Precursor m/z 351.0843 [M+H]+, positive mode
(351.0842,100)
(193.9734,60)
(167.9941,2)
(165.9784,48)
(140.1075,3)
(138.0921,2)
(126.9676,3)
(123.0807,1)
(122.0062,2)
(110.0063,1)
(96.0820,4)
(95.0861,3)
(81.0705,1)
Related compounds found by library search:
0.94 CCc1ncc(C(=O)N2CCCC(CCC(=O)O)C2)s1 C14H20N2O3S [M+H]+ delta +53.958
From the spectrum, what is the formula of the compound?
C16H18N2O3S2
Peak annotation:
193.9734 C8H4NOS2+; 165.9784 C7H4NS2+; 96.0820 C6H10N+; 95.0861 C7H11+
List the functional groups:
carboxylic acid, amide, piperidine, thiophene, thiazole
Give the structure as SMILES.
O=C(O)CCC1CCCN(C(=O)c2cnc(-c3ccsc3)s2)C1
MS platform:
Bruker timsTOF Pro 2
Collision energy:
stepped 20/40/60 eV
Collision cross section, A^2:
180.4
